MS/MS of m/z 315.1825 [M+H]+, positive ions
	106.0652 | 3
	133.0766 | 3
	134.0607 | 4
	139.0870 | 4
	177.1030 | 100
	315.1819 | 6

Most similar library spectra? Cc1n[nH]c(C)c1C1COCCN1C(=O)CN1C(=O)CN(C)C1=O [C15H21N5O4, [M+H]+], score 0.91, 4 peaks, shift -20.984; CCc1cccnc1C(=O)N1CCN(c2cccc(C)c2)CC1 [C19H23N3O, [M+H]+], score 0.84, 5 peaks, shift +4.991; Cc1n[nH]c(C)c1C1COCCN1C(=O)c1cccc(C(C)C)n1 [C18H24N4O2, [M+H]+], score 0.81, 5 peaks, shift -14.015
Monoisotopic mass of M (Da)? 314.1743
Possible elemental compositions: C11H28Cl2N6 (-0.1 ppm), C17H22N4O2 (+3.0 ppm), C14H28F2O3S (+8.0 ppm), C11H27ClN4O4 (+10.0 ppm); 28 CHNOPSFCl formulas within 10 ppm
Which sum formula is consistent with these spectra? C17H22N4O2
Can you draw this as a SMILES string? Cc1cnc(C(=O)N2CCOCC2c2c(C)n[nH]c2C)c(C)c1
Any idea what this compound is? 3-(3,5-dimethyl-1H-pyrazol-4-yl)-4-(3,5-dimethylpyridine-2-carbonyl)morpholine
MS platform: Bruker timsTOF Pro 2
Energy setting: 20 eV
CCS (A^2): 169.8
